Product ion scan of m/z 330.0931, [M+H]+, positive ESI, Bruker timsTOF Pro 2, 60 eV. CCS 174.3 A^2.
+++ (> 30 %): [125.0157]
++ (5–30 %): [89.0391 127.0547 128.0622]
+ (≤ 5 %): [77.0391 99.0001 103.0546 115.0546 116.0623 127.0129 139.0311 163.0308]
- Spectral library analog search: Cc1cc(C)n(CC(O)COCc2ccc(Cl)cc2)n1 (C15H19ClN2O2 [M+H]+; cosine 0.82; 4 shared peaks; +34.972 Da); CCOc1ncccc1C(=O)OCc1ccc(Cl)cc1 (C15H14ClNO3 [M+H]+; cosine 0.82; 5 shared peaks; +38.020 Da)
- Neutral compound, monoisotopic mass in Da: 329.0852
- Which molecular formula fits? C15H20ClNO3S
- Determine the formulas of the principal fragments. 128.0622 C10H8+; 127.0547 C10H7+; 125.0157 C7H6Cl+; 103.0546 C8H7+; 89.0391 C7H5+
- Neutral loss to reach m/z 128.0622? C5H13ClNO3S
- Any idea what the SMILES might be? C1CC(NC(=O)CCCc2ccc(Cl)cc2)C(C)S1(=O)=O
- Name: 4-(4-chlorophenyl)-N-[(2S,3S)-2-methyl-1,1-dioxo-1lambda6-thiolan-3-yl]butanamide
